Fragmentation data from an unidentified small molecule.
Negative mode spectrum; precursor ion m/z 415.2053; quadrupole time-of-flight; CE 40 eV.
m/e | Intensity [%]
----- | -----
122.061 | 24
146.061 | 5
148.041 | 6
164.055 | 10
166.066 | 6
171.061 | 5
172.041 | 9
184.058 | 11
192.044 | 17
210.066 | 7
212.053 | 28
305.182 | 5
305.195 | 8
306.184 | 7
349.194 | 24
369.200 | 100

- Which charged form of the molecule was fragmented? [M+HCOO]-
- Which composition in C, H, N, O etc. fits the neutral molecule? C19H28F2N2O3
- functional_groups: urea, benzene ring
- Any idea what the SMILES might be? CC(C)(C)C1OCCC1CNC(=O)NCc1cccc(OCC(F)F)c1
